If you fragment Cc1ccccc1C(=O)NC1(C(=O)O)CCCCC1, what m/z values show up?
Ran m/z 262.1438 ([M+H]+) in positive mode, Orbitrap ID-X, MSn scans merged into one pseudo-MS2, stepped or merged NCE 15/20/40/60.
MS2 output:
MZ,Relative (%)
51.023,2
56.049,4
63.023,3
65.038,60
81.070,3
91.054,100
98.096,23
107.049,3
109.065,14
119.049,88
216.138,4
262.143,5
